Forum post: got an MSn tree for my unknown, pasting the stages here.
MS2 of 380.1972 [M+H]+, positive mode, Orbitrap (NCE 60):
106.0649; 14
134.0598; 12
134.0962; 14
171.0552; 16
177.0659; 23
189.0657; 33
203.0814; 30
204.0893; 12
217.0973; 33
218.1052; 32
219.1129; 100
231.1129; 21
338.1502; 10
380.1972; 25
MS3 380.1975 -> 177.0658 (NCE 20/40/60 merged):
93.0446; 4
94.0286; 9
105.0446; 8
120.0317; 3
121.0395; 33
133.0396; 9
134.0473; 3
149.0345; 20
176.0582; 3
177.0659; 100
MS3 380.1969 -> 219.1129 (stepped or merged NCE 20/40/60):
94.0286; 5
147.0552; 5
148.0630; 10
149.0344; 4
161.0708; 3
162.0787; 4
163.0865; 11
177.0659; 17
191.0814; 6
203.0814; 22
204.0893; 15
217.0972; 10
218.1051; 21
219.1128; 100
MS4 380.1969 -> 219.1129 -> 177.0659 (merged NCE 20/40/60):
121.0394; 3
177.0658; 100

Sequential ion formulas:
C22H26N3O3+ -(C13H17NO)-> C9H9N2O2+
C22H26N3O3+ -(C10H11NO)-> C12H15N2O2+ -(C3H6)-> C9H9N2O2+
1. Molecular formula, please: C22H25N3O3
2. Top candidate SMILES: CCc1ccc(NC(=O)Cn2c(C(C)C)nc3cc4c(cc32)OCCO4)cc1
3. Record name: N-(4-ethylphenyl)-2-(2-isopropyl-6,7-dihydro-1H-[1,4]dioxino[2,3-f]benzimidazol-1-yl)acetamide
